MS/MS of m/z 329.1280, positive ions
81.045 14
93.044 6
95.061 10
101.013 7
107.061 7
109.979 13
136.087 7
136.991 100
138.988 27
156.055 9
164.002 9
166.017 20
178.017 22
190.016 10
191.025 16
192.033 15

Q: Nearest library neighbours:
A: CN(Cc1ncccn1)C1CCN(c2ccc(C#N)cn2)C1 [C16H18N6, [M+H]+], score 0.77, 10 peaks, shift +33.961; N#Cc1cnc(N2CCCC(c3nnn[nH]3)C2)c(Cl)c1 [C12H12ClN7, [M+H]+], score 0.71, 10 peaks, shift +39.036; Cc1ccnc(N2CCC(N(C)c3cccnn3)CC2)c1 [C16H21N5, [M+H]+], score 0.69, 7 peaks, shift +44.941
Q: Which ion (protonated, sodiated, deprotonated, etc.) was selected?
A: [M+H]+
Q: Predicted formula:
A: C16H17ClN6
Q: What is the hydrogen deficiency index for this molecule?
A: 11
Q: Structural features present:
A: tertiary amine, nitrile, pyridine, pyrrolidine, pyrimidine, aryl chloride
Q: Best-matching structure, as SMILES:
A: CN(Cc1ncccn1)C1CCN(c2ncc(C#N)cc2Cl)C1
Q: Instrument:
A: Bruker timsTOF Pro 2
Q: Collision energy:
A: 60 eV
Q: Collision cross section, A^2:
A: 173.8
